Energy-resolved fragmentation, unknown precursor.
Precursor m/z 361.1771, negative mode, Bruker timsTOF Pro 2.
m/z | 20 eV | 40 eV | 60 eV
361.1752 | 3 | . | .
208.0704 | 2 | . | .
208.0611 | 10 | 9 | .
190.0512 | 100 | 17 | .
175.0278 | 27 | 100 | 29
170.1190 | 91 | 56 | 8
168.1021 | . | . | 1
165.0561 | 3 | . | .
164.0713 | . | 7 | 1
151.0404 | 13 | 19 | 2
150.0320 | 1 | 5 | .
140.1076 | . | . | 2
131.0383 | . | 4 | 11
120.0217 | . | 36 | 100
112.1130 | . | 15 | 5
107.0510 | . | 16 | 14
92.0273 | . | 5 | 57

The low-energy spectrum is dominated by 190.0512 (C10H8NO3-), the high-energy spectrum by 120.0217 (C7H4O2-).
adduct: [M-H]-
fragments: 208.0611 C10H10NO4-; 190.0512 C10H8NO3-; 170.1190 C9H16NO2-; 151.0404 C8H7O3-; 131.0383 C8H5NO-; 120.0217 C7H4O2-; 112.1130 C7H14N-; 107.0510 C7H7O-
formula: C19H26N2O5
smiles: COc1ccc(C(=O)NCC(=O)OCC(=O)NC2CCCCC2C)cc1
name: [(2-methylcyclohexyl)carbamoyl]methyl 2-[(4-methoxyphenyl)formamido]acetate
